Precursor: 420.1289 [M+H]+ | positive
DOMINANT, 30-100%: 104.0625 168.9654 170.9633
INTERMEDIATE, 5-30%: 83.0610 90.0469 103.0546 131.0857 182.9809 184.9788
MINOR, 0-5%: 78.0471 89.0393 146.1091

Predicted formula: C20H26BrN3O2. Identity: N-[2-(4-bromophenyl)-3-methylbutan-2-yl]-4-(3-cyclopropyl-1,2,4-oxadiazol-5-yl)butanamide. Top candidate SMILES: c1cc(Br)ccc1C(C)(NC(=O)CCCc1nc(C2CC2)no1)C(C)C. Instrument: Bruker timsTOF Pro 2. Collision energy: 60 eV. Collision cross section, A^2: 191.3.
